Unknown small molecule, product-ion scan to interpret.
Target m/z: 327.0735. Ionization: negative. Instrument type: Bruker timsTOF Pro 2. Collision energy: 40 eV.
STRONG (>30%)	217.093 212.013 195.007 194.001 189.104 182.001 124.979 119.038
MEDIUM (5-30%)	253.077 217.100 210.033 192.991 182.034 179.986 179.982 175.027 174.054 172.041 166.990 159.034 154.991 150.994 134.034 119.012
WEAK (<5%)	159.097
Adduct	[M-H]-
Formula	C14H17ClN2O5
Smiles	CN(C)CCN(CC(=O)O)C(=O)c1cc(Cl)c2c(c1)OCO2
